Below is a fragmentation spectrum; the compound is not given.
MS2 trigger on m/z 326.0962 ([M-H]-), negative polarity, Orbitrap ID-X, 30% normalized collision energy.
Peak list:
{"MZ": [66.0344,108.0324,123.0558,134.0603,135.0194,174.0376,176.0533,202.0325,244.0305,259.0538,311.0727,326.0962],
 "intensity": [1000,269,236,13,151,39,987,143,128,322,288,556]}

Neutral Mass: 327.1041
Precursor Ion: C17H16N3O2S-
Fragments: 311.0727 C16H13N3O2S-; 259.0538 C13H11N2O2S-; 202.0325 C11H8NOS-; 176.0533 C10H10NS-; 135.0194 C6H3N2O2-; 123.0558 C6H7N2O-; 108.0324 C5H4N2O-; 66.0344 C4H4N-
Neutral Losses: CH3 (a methyl radical) to 311.0727
Formula: C17H17N3O2S
Rdbe: 11
Groups: amide; methoxy; pyridine; thiophene
Smiles: COc1ccc(NC(=O)CC(c2ccsc2)n2cccc2)cn1
